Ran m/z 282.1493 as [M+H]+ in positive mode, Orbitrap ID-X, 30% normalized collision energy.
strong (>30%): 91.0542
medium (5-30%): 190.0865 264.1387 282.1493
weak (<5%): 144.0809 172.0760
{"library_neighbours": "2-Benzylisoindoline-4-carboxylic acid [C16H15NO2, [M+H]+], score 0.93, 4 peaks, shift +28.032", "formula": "C18H19NO2", "precursor_ion": "C18H20NO2+", "smiles": "O=C(O)C1CN(Cc2ccccc2)CC1c1ccccc1"}
